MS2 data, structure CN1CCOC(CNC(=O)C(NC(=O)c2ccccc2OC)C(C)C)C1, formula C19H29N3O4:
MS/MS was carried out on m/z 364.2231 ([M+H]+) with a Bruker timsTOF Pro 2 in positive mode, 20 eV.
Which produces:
# DOMINANT (over 30%)
131.119 206.118 234.113 364.224
# INTERMEDIATE (5 to 30%)
135.045
# MINOR (up to 5%)
346.213
CCS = 185.0
